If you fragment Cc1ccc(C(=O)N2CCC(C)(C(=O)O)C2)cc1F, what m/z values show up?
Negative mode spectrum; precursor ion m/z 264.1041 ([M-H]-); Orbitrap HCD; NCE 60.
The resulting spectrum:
41.9981	642
89.0391	731
109.0453	999
